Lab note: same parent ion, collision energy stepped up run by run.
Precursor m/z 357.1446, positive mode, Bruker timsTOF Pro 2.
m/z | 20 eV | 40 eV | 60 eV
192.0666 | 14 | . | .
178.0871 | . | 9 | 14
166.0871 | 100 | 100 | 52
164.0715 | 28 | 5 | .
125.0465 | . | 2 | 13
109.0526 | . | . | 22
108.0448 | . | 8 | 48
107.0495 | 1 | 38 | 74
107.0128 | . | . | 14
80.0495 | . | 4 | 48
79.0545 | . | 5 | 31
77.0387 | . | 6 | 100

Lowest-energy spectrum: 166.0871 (C9H12NO2+) on top. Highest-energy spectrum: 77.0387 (C6H5+) on top.
1. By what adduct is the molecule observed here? [M+H]+
2. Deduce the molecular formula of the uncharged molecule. C19H20N2O5
3. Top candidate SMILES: O=C(COc1ccccc1)NCC(=O)Nc1ccc2c(c1)OCCCO2
4. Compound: N-{[(3,4-dihydro-2H-1,5-benzodioxepin-7-yl)carbamoyl]methyl}-2-phenoxyacetamide
